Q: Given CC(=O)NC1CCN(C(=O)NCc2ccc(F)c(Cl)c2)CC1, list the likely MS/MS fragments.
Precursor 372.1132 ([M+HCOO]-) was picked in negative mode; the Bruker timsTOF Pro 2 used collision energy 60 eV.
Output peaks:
84.0456 (13, C4H6NO-), 139.0877 (45, C7H11N2O-), 141.1030 (100, C7H13N2O-), 141.1075 (62)
